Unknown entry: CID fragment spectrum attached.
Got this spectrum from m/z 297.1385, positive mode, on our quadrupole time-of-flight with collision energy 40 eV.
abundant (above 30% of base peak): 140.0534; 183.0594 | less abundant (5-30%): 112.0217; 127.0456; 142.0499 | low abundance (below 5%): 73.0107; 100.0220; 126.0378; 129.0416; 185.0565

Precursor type [M+H]+; M(neutral) = 297.1385 - 1.0073 = 296.1312 Da.
Mass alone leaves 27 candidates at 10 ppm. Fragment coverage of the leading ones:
C13H20N4O2S +1.8 ppm, 95%
C10H21FN4O3S -2.1 ppm, 77%
C12H22ClFN2O3 +3.1 ppm, 22%
C11H25N2O3PS -3.8 ppm, 73%
C8H21ClN8S +4.7 ppm, 73%
Of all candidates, C13H20N4O2S explains the product ions best (+1.8 ppm, RDBE 6).
Annotated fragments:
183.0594 C8H11N2OS+, loss of C5H10N2O
140.0534 C7H10NS+, loss of C6H11N3O2
127.0456 C6H9NS+, loss of C7H12N3O2
126.0378 C6H8NS+, loss of C7H13N3O2
112.0217 C5H6NS+, loss of C8H15N3O2
Match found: C13H20N4O2S / CCN1CN(C(=O)NCC(C)c2nc(C)cs2)CC1=O
